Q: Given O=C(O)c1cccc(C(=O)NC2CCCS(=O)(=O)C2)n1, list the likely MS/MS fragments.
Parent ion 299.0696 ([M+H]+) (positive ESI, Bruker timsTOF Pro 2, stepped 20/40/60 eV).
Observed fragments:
299.0695:100
281.0590:38
253.0649:27
203.0822:6
176.0595:4
167.0462:3
153.9964:3
150.0190:4
149.0354:10
133.0328:9
122.0245:30
121.0403:4
103.0301:2
94.0295:25
82.0656:5
Ion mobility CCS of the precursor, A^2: 168.5
